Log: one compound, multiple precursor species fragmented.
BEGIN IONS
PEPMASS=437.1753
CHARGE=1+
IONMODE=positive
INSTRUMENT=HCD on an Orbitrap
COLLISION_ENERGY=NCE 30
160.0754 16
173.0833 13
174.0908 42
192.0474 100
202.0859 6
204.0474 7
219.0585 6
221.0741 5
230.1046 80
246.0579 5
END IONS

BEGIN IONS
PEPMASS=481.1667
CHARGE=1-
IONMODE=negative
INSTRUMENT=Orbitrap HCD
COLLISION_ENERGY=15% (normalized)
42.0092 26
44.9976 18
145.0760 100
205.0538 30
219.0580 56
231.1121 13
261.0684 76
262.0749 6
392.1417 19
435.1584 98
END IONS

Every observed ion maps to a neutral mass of 436.1680 from 437.1753 as [M+H]+, 436.1685 from 481.1667 as [M+HCOO]-.
{"formula": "C22H24N6O2S", "fragments": "from the [M+H]+ precursor, 246.0579 C13H12NO2S+; 219.0585 C11H11N2OS+; 202.0859 C12H12NO2+; 174.0908 C11H12NO+; 160.0754 C10H10NO+", "class": "Organoheterocyclic compounds > Azoles > Tetrazoles", "smiles": "CCc1ccccc1-n1nnnc1SCC(=O)NCCc1c[nH]c2cc(OC)ccc12"}
